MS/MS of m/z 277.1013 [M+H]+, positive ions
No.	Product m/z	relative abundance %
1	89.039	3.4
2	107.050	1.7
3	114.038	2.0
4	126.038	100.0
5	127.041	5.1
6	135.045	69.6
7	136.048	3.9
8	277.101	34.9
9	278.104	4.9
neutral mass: 276.0932
formula: C14H16N2O2S
smiles: C(=O)(NCc1nc(C)c(C)s1)c1cccc(CO)c1
instrument: Bruker timsTOF Pro 2
collision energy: 20 eV
ccs: 168.0
